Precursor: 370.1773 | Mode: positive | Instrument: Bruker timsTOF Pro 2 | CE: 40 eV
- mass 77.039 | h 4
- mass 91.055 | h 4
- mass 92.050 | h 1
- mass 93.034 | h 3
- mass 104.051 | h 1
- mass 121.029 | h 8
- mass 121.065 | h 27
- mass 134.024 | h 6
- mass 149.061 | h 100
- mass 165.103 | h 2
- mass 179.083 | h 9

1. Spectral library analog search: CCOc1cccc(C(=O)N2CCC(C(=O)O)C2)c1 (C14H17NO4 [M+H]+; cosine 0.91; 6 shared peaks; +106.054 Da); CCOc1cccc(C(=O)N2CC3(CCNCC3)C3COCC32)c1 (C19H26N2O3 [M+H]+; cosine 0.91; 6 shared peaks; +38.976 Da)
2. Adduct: [M+H]+
3. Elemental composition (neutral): C20H23N3O4
4. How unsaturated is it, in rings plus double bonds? 11
5. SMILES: CCOc1cccc(C(=O)N2CC3CC2C3c2ocnc2C(=O)N(C)C)c1
